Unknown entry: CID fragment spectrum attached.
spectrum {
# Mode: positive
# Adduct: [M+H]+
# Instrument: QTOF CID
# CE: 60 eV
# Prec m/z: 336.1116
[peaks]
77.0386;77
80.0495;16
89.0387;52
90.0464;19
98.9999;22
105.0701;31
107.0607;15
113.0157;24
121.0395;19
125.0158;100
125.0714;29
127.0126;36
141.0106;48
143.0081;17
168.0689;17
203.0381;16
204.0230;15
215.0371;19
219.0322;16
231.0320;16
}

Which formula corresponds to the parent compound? C16H18ClN3O3. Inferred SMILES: CCOc1ccc(Cl)cc1CNc1cnc(OC)c(C(N)=O)c1.
